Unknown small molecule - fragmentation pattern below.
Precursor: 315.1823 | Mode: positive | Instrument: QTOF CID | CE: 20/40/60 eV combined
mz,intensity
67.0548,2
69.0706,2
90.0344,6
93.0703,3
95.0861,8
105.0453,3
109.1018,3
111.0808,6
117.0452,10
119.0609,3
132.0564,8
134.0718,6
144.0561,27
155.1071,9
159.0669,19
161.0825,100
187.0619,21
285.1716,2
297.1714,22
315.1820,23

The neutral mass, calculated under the [M+H]+ assumption, is 315.1823 - 1.0073 = 314.1750 Da.
Considering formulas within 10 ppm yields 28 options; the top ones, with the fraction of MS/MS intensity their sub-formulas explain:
C10H22N10S +0.2 ppm, 63%
C17H22N4O2 +2.4 ppm, 100%
C16H26O6 +6.6 ppm, 69%
C10H19FN10O +7.3 ppm, 71%
C12H20F2N8 -9.2 ppm, 59%
Final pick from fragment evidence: C17H22N4O2, at +2.4 ppm, RDBE 9.
Candidate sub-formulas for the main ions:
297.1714 C17H21N4O+, loss of water (H2O)
187.0619 C9H7N4O+, loss of C8H16O
161.0825 C8H9N4+, loss of C9H14O2
159.0669 C8H7N4+, loss of C9H16O2
155.1071 C9H15O2+, loss of C8H8N4
144.0561 C8H6N3+, loss of C9H17NO2
95.0861 C7H11+, loss of C10H12N4O2
Likely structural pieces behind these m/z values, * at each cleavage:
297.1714 *CCC(CC(=O)Nc1cccc(-c2nnc[nH]2)c1)CC(*)CC
187.0619 *C(=O)Nc1cccc(-c2nnc[nH]2)c1
161.0825 *Nc1cccc(-c2nnc[nH]2)c1
159.0669 *Nc1cccc(-c2nnc[nH]2)c1
In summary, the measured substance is CCC1CC(CC(=O)Nc2cccc(-c3nnc[nH]3)c2)CCO1, of composition C17H22N4O2.
